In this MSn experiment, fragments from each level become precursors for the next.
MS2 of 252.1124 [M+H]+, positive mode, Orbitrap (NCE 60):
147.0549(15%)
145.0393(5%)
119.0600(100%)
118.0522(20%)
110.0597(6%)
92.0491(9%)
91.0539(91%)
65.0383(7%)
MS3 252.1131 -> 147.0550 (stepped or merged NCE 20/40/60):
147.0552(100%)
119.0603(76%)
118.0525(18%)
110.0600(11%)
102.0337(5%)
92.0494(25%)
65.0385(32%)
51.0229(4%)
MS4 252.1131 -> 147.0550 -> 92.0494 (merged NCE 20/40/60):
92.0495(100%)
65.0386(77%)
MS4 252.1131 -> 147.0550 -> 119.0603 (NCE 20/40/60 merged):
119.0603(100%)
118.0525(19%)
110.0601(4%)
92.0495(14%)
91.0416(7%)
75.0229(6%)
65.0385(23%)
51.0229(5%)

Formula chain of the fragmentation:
C15H14N3O+ -(C7H7N)-> C8H7N2O+ -(C2HNO)-> C6H6N+
C15H14N3O+ -(C7H7N)-> C8H7N2O+ -(CO)-> C7H7N2+
{"formula": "C15H13N3O", "smiles": "O=C(NCc1ccccc1)c1c[nH]c2ncccc12"}
